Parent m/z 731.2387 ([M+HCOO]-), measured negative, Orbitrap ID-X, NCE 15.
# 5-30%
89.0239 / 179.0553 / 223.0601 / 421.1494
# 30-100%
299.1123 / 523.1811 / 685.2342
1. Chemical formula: C31H42O17
2. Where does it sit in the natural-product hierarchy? Terpenoids > Monoterpenoids > Secoiridoid monoterpenoids
3. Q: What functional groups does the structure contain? ester, phenol, alcohol, methoxy, glycoside, benzene ring
4. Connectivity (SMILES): CC=C1C(OC2OC(CO)C(O)C(O)C2O)OC=C(C(=O)OC)C1CC(=O)OCC1OC(OCCc2ccc(O)cc2)C(O)C(O)C1O
5. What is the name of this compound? Nuezhenide
6. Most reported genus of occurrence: Ligustrum
